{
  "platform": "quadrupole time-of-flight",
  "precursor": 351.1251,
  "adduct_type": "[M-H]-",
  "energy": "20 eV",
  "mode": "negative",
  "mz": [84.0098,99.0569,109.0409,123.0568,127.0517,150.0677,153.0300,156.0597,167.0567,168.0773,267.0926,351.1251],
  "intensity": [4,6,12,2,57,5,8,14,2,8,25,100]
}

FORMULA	C14H20N6O3S
GROUPS	alcohol, urea, pyrrolidine
SMILES	Cc1noc(C2CC(O)CN2C(=O)Nc2nnc(CC(C)C)s2)n1
